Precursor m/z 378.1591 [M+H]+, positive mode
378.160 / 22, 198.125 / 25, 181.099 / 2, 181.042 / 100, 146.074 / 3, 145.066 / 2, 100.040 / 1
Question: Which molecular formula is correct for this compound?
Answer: C19H24ClN3O3
Question: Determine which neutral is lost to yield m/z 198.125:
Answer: C10H9ClO
Question: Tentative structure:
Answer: CC(C)(C)c1noc(CCC(=O)NC2CCCOc3c(Cl)cccc32)n1
Question: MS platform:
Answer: Bruker timsTOF Pro 2
Question: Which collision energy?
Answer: 20 eV
Question: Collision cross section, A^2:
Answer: 196.7
